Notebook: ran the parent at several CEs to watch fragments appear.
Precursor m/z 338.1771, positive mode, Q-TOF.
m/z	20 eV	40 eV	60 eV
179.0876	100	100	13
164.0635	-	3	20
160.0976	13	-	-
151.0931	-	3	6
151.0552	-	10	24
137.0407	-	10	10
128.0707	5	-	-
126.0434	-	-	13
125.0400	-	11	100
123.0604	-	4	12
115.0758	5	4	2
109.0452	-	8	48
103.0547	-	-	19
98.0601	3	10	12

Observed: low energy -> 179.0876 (C11H12FO+) base peak; high energy -> 125.0400 (C7H6FO+) base peak.
Give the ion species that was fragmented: [M+H]+
Which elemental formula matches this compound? C18H24FNO4
What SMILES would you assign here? COC1(C(=O)NC2CC(C)(C)Oc3cc(F)ccc32)CCOCC1
Give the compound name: N-(7-fluoro-2,2-dimethyl-3,4-dihydro-2H-1-benzopyran-4-yl)-4-methoxyoxane-4-carboxamide
